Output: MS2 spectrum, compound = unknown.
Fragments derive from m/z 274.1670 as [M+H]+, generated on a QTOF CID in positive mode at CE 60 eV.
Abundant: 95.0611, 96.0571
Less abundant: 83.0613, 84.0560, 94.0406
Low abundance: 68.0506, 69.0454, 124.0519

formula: C14H19N5O
smiles: Cc1cnn(CC(=O)Nc2ccnn2C2CCCC2)c1
name: N-(1-cyclopentyl-1H-pyrazol-5-yl)-2-(4-methyl-1H-pyrazol-1-yl)acetamide
